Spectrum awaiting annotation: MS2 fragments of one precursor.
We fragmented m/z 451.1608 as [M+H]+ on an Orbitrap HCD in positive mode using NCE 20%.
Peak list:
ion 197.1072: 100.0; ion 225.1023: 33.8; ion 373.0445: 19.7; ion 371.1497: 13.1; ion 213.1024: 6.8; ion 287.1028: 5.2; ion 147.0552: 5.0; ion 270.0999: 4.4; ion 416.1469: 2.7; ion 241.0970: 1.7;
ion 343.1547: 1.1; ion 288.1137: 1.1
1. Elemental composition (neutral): C23H22N4O6
2. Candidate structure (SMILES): CC1(C)C(=O)N2c3ccccc3C(O)(CC(C(=O)O)n3cnc4ccccc4c3=O)C2N1O
